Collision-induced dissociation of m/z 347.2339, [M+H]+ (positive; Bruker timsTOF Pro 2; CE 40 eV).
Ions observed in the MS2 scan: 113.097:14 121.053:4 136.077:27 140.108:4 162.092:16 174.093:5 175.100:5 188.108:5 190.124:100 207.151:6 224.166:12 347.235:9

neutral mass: 346.2256
formula: C20H30N2O3
rdbe: 7
smiles: CCC1OCCCC1C(=O)NC1CCN(c2ccccc2OC)CC1
name: 2-ethyl-N-[1-(2-methoxyphenyl)piperidin-4-yl]oxane-3-carboxamide
